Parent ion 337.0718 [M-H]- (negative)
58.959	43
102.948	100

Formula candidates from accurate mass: C19H14O6 (+0.1 ppm), C8H18F3N4O3PS (+0.4 ppm), C10H22ClF2N2O2PS (-1.6 ppm), C13H15N4O5P (+3.2 ppm), C11H12FN8O2P (-4.2 ppm); 56 CHNOPSFCl formulas within 5 ppm
Chemical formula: C19H14O6
Instrument: Orbitrap ID-X
Energy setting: NCE 60
